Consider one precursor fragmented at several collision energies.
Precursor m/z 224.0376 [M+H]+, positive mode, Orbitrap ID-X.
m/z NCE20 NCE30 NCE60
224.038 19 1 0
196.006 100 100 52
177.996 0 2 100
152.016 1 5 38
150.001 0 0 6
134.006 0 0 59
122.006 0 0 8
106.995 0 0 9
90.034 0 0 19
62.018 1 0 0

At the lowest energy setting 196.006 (C8H6NO3S+) is the base peak; at the highest, 177.996 (C8H4NO2S+) is.
Which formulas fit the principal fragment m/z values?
196.006 C8H6NO3S+; 177.996 C8H4NO2S+; 152.016 C7H6NOS+; 134.006 C7H4NS+
Identify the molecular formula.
C10H9NO3S
Structure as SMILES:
CCOc1ccnc2sc(C(=O)O)cc12
